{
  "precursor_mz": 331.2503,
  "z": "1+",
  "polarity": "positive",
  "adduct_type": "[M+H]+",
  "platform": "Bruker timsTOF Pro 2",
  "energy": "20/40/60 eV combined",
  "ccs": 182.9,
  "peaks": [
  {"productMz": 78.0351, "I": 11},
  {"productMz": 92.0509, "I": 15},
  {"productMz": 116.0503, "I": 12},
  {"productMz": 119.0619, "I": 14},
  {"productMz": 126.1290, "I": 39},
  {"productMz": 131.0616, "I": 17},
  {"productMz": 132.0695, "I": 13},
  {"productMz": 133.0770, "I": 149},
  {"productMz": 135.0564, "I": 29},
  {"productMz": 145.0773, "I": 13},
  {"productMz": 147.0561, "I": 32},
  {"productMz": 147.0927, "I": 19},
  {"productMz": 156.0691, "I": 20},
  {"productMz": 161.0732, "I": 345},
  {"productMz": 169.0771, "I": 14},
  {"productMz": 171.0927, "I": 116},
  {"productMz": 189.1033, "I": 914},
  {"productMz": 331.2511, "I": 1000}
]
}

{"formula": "C19H30N4O", "smiles": "CCCN1CCC(NC(=O)c2cccnc2N2CCCCC2)CC1"}
